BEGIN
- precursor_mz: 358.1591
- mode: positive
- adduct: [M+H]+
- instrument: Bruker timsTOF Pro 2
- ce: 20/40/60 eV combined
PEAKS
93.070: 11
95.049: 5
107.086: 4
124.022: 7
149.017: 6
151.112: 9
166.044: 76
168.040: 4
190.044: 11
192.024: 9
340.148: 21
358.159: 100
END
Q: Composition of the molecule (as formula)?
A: C19H23N3O2S
Q: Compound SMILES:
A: O=C(CC12CC3CC(CC(O)(C3)C1)C2)Nc1cc(-c2cccs2)n[nH]1
